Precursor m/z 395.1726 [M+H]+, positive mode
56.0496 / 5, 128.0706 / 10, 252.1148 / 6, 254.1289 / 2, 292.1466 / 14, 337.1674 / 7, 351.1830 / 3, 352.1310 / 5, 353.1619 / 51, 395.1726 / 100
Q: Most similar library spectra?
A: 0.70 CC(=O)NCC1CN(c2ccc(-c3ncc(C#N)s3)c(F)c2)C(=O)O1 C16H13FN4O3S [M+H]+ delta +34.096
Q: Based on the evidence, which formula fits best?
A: C18H23FN4O5
Q: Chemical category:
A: Piperazines
Q: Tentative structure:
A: C1(=O)OC(CNC(C)=O)CN1c1ccc(N2CCN(C(=O)CO)CC2)c(F)c1
Q: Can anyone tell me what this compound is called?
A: Eperezolid
Q: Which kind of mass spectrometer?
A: Orbitrap ID-X
Q: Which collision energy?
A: NCE 20
